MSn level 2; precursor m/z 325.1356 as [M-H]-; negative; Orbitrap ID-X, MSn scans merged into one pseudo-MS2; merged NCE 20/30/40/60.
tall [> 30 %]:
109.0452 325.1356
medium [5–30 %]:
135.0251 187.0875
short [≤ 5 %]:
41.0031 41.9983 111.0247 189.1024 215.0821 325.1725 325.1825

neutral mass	326.1431
precursor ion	C19H18FN2O2-
fragments	187.0875 C11H11N2O-; 135.0251 C8H4FO-; 109.0452 C7H6F-
diagnostic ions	41.9983 = cyanate
formula	C19H19FN2O2
rdbe	11
groups	amide, lactam, benzene ring, aryl fluoride
smiles	Cc1ccc(NC(=O)Cc2ccc(F)cc2)cc1N1CCCC1=O
